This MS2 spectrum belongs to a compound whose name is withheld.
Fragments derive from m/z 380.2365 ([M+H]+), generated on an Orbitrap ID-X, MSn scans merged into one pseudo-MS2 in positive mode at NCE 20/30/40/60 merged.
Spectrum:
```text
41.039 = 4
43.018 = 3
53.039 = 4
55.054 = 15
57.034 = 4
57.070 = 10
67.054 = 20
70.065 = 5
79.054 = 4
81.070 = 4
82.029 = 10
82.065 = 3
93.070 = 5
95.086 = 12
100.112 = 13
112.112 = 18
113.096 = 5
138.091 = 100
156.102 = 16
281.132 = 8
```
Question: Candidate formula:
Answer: C20H33N3O2S
Question: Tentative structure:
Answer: CC1CCN(C(CNC(=O)N2CCC(O)C(C)(C)C2)c2cccs2)CC1
